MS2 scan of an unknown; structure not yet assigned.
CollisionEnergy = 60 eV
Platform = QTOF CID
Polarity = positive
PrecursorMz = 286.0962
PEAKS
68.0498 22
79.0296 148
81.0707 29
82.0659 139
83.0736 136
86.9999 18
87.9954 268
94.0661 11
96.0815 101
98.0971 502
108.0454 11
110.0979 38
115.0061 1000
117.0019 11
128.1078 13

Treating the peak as [M+H]+ leaves a neutral of 286.0962 - 1.0073 = 285.0889 Da.
29 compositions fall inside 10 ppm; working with C12H16ClN3O3 (+3.2 ppm; RDBE 6).
Given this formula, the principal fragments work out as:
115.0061 C4H4ClN2+, loss of C8H13NO3
98.0971 C6H12N+, loss of C6H5ClN2O3
83.0736 C5H9N+, loss of C7H8ClN2O3
82.0659 C5H8N+, loss of C7H9ClN2O3
79.0296 C4H3N2+, loss of C8H14ClNO3
Possible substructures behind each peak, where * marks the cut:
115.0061 *Cn1cc(Cl)cn1
98.0971 *C1N(*)CCC1(C)C
79.0296 *Cn1cc(*)cn1
Conclusion: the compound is n1cc(Cl)cn1CC(=O)N1CCC(C)(C)C1C(=O)O, formula C12H16ClN3O3.
